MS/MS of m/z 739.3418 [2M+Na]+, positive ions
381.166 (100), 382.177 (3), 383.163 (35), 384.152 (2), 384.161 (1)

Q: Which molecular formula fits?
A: C16H27ClN4O3
Q: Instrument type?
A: Bruker timsTOF Pro 2
Q: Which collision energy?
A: 60 eV
Q: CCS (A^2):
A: 267.6
